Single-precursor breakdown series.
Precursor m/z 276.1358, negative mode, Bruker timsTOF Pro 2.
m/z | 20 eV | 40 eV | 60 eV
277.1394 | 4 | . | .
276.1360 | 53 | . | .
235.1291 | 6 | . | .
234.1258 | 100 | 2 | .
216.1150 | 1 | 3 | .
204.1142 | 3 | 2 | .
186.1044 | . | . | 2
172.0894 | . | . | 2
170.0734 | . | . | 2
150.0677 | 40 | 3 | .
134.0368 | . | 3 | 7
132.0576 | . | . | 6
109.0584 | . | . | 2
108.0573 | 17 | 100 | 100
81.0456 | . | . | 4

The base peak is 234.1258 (C12H16N3O2-) when the collision energy is low and 108.0573 (C5H6N3-) when it is high.
Q: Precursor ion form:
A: [M-H]-
Q: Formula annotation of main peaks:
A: 234.1258 C12H16N3O2-; 150.0677 C7H8N3O-; 108.0573 C5H6N3-
Q: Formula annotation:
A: C14H19N3O3
Q: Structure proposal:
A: CC(=O)Nc1cccnc1NC(=O)C1CCCOC1C
